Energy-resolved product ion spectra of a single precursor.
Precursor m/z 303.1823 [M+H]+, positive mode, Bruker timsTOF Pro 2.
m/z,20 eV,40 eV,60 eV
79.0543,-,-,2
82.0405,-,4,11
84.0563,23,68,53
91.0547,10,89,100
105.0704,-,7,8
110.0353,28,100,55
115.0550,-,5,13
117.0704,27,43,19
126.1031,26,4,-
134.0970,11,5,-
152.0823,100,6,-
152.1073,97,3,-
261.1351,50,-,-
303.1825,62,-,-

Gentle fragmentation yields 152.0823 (C7H10N3O+) as the main ion, while stronger fragmentation makes 91.0547 (C7H7+) the main ion.
fragments: 261.1351 C13H17N4O2+; 152.1073 C9H14NO+; 152.0823 C7H10N3O+; 134.0970 C9H12N+; 126.1031 C6H12N3+; 117.0704 C9H9+; 115.0550 C9H7+; 110.0353 C4H4N3O+
formula: C16H22N4O2
smiles: CC(C)n1nccc1NC(=O)NC(CO)Cc1ccccc1
